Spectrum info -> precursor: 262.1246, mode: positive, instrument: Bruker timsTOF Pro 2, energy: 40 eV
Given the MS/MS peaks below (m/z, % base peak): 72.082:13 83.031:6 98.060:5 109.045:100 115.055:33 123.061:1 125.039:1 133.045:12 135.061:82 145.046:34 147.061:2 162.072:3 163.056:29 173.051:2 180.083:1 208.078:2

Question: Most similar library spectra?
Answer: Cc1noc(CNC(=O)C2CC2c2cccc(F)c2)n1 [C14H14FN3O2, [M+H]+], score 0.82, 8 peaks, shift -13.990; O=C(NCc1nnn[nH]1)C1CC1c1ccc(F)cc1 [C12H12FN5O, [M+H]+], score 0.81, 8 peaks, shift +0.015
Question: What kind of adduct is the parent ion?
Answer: [M+H]+
Question: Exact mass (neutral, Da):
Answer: 261.1165
Question: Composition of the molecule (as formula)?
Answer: C15H16FNO2
Question: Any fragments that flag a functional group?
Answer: 109.045 = fluorobenzyl
Question: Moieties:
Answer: imide; benzene ring; aryl fluoride
Question: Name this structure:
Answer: 3-[(4-fluorophenyl)methyl]-1-(2-methylprop-2-en-1-yl)pyrrolidine-2,5-dione
Question: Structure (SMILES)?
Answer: C=C(C)CN1C(=O)CC(Cc2ccc(F)cc2)C1=O
